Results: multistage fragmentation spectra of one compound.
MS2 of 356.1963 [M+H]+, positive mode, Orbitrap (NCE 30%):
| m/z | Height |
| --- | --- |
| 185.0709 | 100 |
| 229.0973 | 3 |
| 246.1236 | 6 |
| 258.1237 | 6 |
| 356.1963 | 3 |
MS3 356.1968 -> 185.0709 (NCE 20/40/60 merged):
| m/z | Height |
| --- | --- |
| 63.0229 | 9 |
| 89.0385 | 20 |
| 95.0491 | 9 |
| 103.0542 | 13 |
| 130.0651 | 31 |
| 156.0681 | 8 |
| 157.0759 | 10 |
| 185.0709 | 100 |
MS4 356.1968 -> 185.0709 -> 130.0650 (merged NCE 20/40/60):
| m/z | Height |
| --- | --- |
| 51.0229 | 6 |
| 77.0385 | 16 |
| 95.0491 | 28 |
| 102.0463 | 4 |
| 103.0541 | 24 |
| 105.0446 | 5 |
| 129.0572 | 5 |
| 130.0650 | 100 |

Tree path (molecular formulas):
C20H26N3O3+ -(C9H17NO2)-> C11H9N2O+ -(C2HNO)-> C9H8N+
Formula	C20H25N3O3
Smiles	Cc1cc(C(=O)N2CCOC3(CCOCC3)CC2)ccc1-n1cccn1
